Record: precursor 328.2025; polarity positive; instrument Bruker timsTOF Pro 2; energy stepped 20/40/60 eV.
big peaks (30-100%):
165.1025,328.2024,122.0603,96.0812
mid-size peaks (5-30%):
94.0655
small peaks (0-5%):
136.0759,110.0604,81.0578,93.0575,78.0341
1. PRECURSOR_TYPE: [M+H]+
2. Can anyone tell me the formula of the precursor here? C19H26N3O2+
3. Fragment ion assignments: 165.1025 C9H13N2O+, 122.0603 C7H8NO+, 96.0812 C6H10N+, 94.0655 C6H8N+
4. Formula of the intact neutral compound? C19H25N3O2
5. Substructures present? amide, tertiary amine, benzene ring, piperidine
6. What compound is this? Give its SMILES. CC(C)c1ccccc1NC(=O)CN1CCC(c2ncco2)CC1
